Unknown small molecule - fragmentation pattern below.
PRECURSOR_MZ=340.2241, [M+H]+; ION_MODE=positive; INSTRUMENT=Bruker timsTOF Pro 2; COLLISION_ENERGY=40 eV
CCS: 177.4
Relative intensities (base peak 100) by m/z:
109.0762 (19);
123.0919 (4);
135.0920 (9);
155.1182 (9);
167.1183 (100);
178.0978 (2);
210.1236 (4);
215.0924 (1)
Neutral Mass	339.2158
Precursor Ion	C17H30N3O4+
Fragments	210.1236 C10H16N3O2+, 167.1183 C9H15N2O+, 155.1182 C8H15N2O+, 135.0920 C8H11N2+, 123.0919 C7H11N2+, 109.0762 C6H9N2+
Formula	C17H29N3O4
Rdbe	5
Groups	amide; alcohol; methoxy; pyrazole
Smiles	COCCn1nc(C)c(CNC(=O)C(C)(O)C2CCOCC2)c1C
Name	2-hydroxy-N-{[1-(2-methoxyethyl)-3,5-dimethyl-1H-pyrazol-4-yl]methyl}-2-(oxan-4-yl)propanamide
